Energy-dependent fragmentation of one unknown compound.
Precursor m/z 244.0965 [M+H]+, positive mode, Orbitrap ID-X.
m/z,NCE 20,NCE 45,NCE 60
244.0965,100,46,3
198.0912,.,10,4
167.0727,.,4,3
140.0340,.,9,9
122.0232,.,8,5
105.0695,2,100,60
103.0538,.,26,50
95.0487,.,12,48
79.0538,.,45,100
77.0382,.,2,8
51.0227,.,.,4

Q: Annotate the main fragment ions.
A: 105.0695 C8H9+, 103.0538 C8H7+
Q: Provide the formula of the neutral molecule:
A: C14H13NO3
Q: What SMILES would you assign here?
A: Cc1ccc(-n2cc(C(=O)O)ccc2=O)cc1C
Q: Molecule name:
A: 1-(3,4-dimethylphenyl)-6-oxo-1,6-dihydropyridine-3-carboxylic acid
